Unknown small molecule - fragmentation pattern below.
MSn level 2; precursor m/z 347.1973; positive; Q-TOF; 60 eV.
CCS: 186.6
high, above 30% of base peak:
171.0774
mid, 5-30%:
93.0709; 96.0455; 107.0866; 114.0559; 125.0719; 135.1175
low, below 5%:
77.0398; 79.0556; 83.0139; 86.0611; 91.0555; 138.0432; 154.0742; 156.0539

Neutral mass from [M+H]+: 347.1973 - 1.0073 = 346.1900 Da.
Of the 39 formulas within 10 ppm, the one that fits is C19H26N2O4 (+2.2 ppm, RDBE 8).
Interpretation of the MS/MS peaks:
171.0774 C7H11N2O3+, loss of C12H16O
154.0742 C7H10N2O2+, loss of C12H17O2
138.0432 C6H6N2O2+, loss of C13H21O2
135.1175 C10H15+, loss of C9H12N2O4
125.0719 C6H9N2O+, loss of C13H18O3
107.0866 C8H11+, loss of C11H16N2O4
93.0709 C7H9+, loss of C12H18N2O4
With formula C19H26N2O4, the structure that explains the spectrum is Cn1c(COC(=O)CC23CC4CC(CC(C4)C2)C3)cc(=O)n(C)c1=O.
